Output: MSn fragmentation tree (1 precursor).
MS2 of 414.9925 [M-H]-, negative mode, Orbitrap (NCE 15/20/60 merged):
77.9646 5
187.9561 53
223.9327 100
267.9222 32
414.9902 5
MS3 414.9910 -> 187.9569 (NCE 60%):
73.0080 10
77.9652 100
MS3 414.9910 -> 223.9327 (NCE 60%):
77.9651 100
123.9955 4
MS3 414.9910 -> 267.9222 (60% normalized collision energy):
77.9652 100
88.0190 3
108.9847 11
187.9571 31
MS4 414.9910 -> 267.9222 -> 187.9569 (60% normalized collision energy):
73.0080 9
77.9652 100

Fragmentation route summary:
C16H13Cl2N2O5S- -(C10H10ClNO3)-> C6H3ClNO2S-
C16H13Cl2N2O5S- -(C9H9NO)-> C7H4Cl2NO4S- -(CHClO2)-> C6H3ClNO2S-
Formula	C16H14Cl2N2O5S
Smiles	NS(=O)(=O)c1cc(C(=O)OCCNC(=O)c2ccccc2)c(Cl)cc1Cl
